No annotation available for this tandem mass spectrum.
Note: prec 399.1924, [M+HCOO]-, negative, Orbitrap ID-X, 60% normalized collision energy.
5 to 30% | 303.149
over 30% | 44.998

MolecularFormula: C21H26N2O3
What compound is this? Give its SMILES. COC(=O)C1C(O)CCC2CN3CCc4c([nH]c5ccccc45)C3CC21
